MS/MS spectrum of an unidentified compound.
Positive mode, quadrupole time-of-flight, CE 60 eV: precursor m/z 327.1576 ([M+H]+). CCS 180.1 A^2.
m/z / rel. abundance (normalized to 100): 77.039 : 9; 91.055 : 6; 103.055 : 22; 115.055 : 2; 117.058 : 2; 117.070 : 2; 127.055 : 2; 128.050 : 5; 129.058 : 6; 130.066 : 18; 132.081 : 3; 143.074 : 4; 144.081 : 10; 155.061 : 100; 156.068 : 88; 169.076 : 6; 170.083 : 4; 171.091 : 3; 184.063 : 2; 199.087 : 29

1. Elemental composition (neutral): C16H18N6O2
2. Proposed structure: Cc1ccc(-n2nc(C(=O)N(C)Cc3n[nH]c(=O)[nH]3)cc2C)cc1
